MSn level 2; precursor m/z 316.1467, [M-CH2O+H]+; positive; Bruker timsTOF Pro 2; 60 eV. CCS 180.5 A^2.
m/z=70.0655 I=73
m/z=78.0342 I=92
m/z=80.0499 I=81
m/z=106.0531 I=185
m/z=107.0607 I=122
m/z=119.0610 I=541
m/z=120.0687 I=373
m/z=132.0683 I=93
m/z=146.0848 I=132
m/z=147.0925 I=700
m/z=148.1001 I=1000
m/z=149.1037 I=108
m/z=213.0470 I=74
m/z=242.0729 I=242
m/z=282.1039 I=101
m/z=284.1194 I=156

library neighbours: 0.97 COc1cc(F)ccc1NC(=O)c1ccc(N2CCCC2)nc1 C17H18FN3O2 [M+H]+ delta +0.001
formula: C18H23N3O2S
fragments: 148.1001 C9H12N2+, 147.0925 C9H11N2+, 119.0610 C7H7N2+
smiles: CN1CCN(Cc2cccc(NS(=O)(=O)c3ccccc3)c2)CC1
